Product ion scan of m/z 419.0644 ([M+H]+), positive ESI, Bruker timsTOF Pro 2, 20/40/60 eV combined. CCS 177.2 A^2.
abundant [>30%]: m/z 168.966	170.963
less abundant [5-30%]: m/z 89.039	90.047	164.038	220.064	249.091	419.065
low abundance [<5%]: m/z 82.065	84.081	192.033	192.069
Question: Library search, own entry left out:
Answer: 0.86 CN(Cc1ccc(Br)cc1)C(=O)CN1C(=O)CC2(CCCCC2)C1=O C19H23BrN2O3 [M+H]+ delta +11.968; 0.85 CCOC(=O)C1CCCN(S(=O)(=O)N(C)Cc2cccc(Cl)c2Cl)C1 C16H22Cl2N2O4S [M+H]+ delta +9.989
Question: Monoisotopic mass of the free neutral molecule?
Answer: 418.0562
Question: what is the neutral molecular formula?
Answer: C16H23BrN2O4S
Question: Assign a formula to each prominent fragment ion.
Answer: 249.091 C9H17N2O4S+, 220.064 C8H14NO4S+, 192.069 C7H14NO3S+, 168.966 C7H6Br+, 164.038 C5H10NO3S+, 90.047 C7H6+, 89.039 C7H5+, 84.081 C5H10N+
Question: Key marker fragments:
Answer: 84.081 = tetrahydropyridinium (piperidine type)
Question: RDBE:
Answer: 6
Question: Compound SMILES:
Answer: c1cccc(Br)c1CN(C)S(=O)(=O)N1CCCC(C(=O)OCC)C1
